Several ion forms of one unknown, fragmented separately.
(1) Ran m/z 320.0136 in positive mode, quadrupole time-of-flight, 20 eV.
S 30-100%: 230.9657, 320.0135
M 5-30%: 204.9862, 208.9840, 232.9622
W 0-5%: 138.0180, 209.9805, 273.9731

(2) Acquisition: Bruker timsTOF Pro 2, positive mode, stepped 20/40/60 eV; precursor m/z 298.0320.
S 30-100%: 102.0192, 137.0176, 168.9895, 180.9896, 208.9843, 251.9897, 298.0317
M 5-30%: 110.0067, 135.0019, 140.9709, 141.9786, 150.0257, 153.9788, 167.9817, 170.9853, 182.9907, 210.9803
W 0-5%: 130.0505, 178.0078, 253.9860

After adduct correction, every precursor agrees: 297.0244 from 320.0136 as [M+Na]+, 297.0247 from 298.0320 as [M+H]+.
Which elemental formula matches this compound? C11H11N3O3S2
What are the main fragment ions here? from the [M+H]+ precursor, 208.9843 C8H5N2OS2+, 180.9896 C7H5N2S2+, 168.9895 C6H5N2S2+, 137.0176 C6H5N2S+, 102.0192 C3H4NO3+
Compound: ethyl N-(2-{thieno[3,2-d]pyrimidin-4-ylsulfanyl}acetyl)carbamate
Report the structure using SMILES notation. CCOC(=O)NC(=O)CSc1ncnc2ccsc12
